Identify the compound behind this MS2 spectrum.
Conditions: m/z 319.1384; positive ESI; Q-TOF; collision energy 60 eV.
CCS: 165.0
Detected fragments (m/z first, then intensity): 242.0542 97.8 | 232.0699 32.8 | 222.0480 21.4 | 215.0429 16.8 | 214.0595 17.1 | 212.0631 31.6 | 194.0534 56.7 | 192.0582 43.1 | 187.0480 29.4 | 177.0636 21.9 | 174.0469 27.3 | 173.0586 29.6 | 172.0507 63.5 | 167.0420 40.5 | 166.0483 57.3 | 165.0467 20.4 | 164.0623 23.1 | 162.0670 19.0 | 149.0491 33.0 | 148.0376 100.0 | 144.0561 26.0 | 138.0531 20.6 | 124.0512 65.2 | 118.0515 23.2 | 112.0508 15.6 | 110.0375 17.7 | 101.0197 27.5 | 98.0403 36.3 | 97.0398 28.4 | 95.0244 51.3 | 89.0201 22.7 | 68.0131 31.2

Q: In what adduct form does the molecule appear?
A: [M+H]+
Q: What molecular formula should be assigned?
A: C13H17F3N4O2
Q: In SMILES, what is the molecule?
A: CC(C)Oc1nccnc1N1CC(C(N)=O)C(C(F)(F)F)C1
